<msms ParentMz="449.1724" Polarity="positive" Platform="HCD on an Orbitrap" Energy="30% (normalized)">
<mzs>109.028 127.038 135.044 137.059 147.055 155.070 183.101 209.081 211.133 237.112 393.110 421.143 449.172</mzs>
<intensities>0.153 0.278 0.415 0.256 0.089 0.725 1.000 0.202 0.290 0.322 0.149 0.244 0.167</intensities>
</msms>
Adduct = [M+H]+
Formula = C22H28N2O6S
Precursor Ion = C22H29N2O6S+
Smiles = CCOc1cc(C(=O)Nc2ccc(N3CCCS3(=O)=O)cc2)cc(OCC)c1OCC
